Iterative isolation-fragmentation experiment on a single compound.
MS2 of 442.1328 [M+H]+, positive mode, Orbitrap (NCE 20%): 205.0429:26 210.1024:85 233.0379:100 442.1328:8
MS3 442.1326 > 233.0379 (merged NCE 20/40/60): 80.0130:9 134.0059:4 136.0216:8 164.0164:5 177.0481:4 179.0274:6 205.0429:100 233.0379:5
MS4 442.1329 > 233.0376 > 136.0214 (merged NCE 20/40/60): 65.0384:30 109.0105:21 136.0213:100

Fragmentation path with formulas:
C24H20N5O2S+ -(C13H11N3)-> C11H9N2O2S+
Best-fit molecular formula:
C24H19N5O2S
Structure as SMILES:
c1(NC(=O)C(C)n2nc(-c3cccs3)ccc2=O)ccccc1-c1cn2ccccc2n1
